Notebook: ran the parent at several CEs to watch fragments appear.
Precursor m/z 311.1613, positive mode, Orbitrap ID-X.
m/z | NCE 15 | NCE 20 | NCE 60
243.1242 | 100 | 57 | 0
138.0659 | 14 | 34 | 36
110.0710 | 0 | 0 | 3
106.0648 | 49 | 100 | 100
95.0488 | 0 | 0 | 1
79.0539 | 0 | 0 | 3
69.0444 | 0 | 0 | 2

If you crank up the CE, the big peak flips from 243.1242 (C13H15N4O+) to 106.0648 (C7H8N+).
Q: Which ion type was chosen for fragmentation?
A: [M+H]+
Q: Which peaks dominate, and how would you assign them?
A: 243.1242 C13H15N4O+, 138.0659 C6H8N3O+, 106.0648 C7H8N+
Q: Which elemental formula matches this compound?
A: C16H18N6O
Q: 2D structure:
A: Cc1cc(NC(=O)Nc2ccc(Cn3ccnc3)cc2)nn1C
